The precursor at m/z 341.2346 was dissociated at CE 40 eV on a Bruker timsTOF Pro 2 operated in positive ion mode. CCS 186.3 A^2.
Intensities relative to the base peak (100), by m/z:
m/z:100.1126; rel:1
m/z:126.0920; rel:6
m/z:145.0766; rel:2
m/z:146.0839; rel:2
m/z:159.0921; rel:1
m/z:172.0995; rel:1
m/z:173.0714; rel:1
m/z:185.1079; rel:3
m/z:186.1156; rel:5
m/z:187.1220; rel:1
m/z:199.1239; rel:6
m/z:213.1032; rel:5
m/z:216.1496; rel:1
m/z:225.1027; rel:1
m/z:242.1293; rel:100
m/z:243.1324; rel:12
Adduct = [M+H]+
Formula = C20H28N4O
Groups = urea; benzene ring; piperidine; imidazole
Name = N-cyclopentyl-N-methyl-3-(5-methyl-1H-1,3-benzodiazol-2-yl)piperidine-1-carboxamide
Smiles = Cc1ccc2[nH]c(C3CCCN(C(=O)N(C)C4CCCC4)C3)nc2c1
